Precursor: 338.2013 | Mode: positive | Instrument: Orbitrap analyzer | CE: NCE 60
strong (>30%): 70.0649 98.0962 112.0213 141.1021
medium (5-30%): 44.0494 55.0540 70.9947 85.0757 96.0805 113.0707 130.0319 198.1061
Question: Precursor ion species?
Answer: [M+H]+
Question: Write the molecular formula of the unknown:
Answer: C16H27N5OS
Question: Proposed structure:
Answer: Cc1nc(CN2CCN(C(=O)NC3CCN(C)CC3)CC2)cs1
